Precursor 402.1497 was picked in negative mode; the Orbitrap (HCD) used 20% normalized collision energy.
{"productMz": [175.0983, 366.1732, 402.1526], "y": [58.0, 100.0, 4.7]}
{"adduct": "[M+Cl]-", "formula": "C20H22FN5O", "smiles": "c1c(F)cccc1C1CC(NC(=O)Nc2ccc3nnc(C(C)C)n3c2)C1"}
